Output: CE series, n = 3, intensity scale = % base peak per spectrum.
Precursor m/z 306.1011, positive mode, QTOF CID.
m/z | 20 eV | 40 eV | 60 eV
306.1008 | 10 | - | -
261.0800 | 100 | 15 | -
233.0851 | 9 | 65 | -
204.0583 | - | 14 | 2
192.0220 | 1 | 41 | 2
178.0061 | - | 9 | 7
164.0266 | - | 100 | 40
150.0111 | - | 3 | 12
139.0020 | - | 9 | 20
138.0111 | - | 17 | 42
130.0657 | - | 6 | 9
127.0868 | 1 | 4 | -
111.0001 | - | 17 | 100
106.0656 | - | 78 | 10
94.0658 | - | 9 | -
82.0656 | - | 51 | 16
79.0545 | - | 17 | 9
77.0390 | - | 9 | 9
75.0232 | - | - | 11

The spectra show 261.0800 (C14H14ClN2O+) as the strongest signal at low energy, with 111.0001 (C6H4Cl+) taking its place at high energy.
- Which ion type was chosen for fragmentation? [M+H]+
- Annotate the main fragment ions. 261.0800 C14H14ClN2O+; 233.0851 C13H14ClN2+; 192.0220 C10H7ClNO+; 164.0266 C9H7ClN+; 150.0111 C8H5ClN+; 111.0001 C6H4Cl+; 82.0656 C5H8N+; 79.0545 C6H7+
- Formula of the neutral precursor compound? C15H16ClN3O2
- Give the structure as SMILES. NC(=O)C1CCCN1Cc1cc(-c2ccc(Cl)cc2)no1
